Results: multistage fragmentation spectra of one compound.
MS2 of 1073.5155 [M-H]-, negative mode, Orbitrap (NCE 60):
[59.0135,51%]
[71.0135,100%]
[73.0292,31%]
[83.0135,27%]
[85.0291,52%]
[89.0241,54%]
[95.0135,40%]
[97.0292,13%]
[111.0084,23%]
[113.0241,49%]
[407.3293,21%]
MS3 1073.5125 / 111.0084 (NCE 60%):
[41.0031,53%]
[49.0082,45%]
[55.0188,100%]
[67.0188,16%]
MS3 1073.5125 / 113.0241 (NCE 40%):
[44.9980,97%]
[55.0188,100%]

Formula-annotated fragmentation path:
C52H81O23-, minus C47H78O20 gives C5H3O3-
C52H81O23-, minus C47H76O20 gives C5H5O3-
- MolecularFormula: C52H82O23
- Class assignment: Prenol lipids / Terpene glycosides
- Molecular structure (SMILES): CC1(C)CCC2(C(=O)OC3OC(CO)C(O)C(O)C3O)C(O)CC3(C)C(=CCC4C5(C)CCC(OC6OC(C(=O)O)C(OC7OCC(O)C(O)C7O)C(OC7OCC(O)(CO)C7O)C6O)C(C)(C)C5CCC43C)C2C1
